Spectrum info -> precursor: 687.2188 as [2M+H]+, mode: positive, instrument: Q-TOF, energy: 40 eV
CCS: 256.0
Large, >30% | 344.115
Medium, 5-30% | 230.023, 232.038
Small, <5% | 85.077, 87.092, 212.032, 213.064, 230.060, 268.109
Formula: C14H13F4N5O
Smiles: O=C(c1nnn(-c2ccccc2F)c1C(F)(F)F)N1CCNCC1
